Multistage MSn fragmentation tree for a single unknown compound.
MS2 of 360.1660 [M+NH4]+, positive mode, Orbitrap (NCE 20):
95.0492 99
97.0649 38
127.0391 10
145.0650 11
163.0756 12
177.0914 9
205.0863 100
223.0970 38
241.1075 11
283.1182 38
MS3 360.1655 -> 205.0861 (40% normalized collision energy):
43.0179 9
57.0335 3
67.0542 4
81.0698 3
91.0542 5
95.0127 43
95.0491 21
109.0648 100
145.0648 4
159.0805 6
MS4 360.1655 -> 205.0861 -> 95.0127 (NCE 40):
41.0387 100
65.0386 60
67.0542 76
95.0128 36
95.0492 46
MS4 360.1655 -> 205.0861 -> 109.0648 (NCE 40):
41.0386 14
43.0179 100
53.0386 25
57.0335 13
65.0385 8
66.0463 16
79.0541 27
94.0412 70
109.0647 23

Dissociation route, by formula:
C16H26NO8+ -(C4H13NO5)-> C12H13O3+ -(C7H10O)-> C5H3O2+
C16H26NO8+ -(C4H13NO5)-> C12H13O3+ -(C5H4O2)-> C7H9O+
Formula	C16H22O8
Smiles	CC(=O)OC(C)C(C=CC(O)C(O)C1CC=CC(=O)O1)OC(C)=O
Main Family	Lamiaceae
